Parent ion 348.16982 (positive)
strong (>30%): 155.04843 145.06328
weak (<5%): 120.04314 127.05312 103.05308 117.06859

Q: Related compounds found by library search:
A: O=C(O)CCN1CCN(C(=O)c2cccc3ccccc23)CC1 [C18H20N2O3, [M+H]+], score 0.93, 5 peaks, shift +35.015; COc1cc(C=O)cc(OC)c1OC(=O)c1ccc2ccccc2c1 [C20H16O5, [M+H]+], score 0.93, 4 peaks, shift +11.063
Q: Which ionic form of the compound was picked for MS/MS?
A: [M+H]+
Q: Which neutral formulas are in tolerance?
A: C12H27ClFN3O5 (+0.6 ppm), C11H19F2N9O2 (-1.2 ppm), C13H22F5N3O2 (-1.9 ppm), C21H21N3O2 (-2.4 ppm), C15H26ClF4NO (-3.9 ppm); 23 CHNOPSFCl formulas within 5 ppm
Q: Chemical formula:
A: C21H21N3O2
Q: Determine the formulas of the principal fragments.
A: 155.04843 C11H7O+; 127.05312 C10H7+; 120.04314 C7H6NO+
Q: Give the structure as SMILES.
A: Cc1ccc(C(=O)NCCCNC(=O)c2cccc3ccccc23)cn1
Q: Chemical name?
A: 6-methyl-N-{3-[(naphthalen-1-ylcarbonyl)amino]propyl}pyridine-3-carboxamide
Q: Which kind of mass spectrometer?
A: Orbitrap ID-X
Q: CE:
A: NCE 60
